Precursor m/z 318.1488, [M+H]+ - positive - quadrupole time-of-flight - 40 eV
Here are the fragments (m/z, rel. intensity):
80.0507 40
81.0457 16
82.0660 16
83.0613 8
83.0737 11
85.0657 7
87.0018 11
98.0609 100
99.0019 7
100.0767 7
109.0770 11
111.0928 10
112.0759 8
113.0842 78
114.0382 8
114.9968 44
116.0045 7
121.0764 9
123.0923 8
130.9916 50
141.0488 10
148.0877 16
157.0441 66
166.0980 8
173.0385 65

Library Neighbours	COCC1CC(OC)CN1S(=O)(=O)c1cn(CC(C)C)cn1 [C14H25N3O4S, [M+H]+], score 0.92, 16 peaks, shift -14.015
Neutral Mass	317.1409
Formula	C13H23N3O4S
Precursor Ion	C13H24N3O4S+
Rdbe	4
Smiles	COCC1CC(OC)CN1S(=O)(=O)c1cn(C(C)C)cn1
